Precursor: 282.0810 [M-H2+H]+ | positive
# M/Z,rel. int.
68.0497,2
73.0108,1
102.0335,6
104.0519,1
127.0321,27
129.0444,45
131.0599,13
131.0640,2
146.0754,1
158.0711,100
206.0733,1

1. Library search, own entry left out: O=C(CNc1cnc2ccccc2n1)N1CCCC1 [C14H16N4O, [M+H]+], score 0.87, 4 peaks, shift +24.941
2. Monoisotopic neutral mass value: 283.0892
3. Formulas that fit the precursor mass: C15H19Cl2N (-0.3 ppm), C14H13N5S (+0.7 ppm), C11H14FN5OS (-3.3 ppm), C11H11F2N5O2 (+4.6 ppm), C6H9F4N9 (-8.2 ppm); 29 CHNOPSFCl formulas within 10 ppm
4. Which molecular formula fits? C14H13N5S
5. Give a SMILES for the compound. Nc1nc2c(s1)CN(c1cnc3ccccc3n1)CC2
6. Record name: 5-(quinoxalin-2-yl)-4H,5H,6H,7H-[1,3]thiazolo[5,4-c]pyridin-2-amine
7. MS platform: Bruker timsTOF Pro 2
8. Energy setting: 40 eV
